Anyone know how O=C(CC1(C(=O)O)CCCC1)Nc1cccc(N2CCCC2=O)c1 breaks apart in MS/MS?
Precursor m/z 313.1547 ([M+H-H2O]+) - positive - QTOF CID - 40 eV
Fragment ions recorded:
- 203.082  100
- 160.076  54
- 177.102  38
- 243.147  13
- 81.069  7
- 83.084  4
- 175.085  4
CCS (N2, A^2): 174.4
